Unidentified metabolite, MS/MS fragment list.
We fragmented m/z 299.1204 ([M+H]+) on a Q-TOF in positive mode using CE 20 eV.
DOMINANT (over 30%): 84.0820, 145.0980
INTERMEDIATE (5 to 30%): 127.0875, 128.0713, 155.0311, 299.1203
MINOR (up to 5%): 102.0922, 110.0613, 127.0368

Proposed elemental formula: C14H16F2N2O3. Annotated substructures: alcohol; urea; benzene ring; piperidine; aryl fluoride. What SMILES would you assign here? O=C(NC1COc2cc(F)cc(F)c21)N1CCCC(O)C1.
